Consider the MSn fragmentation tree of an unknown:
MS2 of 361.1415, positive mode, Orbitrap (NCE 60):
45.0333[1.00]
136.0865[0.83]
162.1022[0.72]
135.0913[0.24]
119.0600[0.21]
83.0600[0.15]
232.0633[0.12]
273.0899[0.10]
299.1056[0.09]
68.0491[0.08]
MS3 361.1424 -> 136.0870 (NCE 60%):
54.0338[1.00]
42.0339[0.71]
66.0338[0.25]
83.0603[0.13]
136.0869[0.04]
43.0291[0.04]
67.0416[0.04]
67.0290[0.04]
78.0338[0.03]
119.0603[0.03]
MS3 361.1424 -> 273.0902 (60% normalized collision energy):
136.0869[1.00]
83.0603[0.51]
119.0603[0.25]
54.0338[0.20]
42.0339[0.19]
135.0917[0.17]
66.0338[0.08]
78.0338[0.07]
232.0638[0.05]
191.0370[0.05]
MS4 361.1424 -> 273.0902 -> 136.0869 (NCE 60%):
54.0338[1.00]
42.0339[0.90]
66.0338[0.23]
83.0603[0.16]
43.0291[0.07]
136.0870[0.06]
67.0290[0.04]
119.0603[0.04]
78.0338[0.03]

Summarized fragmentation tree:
C18H22ClN4O2+ -(C4H8O2)-> C14H14ClN4+
{"adduct": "[M+H]+", "formula": "C18H21ClN4O2", "smiles": "Cc1cc(NCCOCCO)n2nc(-c3ccc(Cl)cc3)c(C)c2n1"}
